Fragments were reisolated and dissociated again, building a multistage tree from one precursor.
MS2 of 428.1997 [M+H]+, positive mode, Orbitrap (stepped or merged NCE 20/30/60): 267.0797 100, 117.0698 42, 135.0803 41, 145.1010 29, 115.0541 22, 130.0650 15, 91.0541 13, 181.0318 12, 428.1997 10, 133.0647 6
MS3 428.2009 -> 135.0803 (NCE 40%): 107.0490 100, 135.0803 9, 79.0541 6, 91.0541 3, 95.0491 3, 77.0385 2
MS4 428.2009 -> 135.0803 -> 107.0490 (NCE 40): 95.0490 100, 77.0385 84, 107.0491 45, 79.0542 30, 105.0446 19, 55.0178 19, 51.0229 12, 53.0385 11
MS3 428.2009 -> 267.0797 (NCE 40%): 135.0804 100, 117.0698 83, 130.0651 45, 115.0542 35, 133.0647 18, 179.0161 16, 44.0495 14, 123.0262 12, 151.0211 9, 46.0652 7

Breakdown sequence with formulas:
C23H30N3O3S+ -(C11H15N)-> C12H15N2O3S+
formula	C23H29N3O3S
smiles	CN(C)S(=O)(=O)c1cccc2c1CCN(C(=O)NCC1(Cc3ccccc3)CC1)C2
